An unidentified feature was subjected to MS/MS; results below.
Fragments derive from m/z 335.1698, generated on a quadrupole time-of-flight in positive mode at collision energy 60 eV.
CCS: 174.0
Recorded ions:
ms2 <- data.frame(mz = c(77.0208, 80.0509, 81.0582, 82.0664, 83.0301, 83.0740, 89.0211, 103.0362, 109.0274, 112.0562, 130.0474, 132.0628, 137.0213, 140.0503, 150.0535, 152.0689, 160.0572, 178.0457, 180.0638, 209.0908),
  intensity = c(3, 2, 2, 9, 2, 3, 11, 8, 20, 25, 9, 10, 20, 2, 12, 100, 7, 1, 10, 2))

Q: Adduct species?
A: [M+H]+
Q: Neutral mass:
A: 334.1617
Q: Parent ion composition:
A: C14H22F3N4O2+
Q: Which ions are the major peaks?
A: 152.0689 C6H9F3N+; 137.0213 C5H4F3O+; 112.0562 C6H7FN+
Q: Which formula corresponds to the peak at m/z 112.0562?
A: C6H7FN+
Q: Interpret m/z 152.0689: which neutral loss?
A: C8H13N3O2
Q: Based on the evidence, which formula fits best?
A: C14H21F3N4O2
Q: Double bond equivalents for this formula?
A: 5
Q: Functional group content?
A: amide; tertiary amine; pyrrolidine; trifluoromethyl
Q: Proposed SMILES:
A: CC(C)c1noc(CCNC(=O)C2CN(C)CC2C(F)(F)F)n1
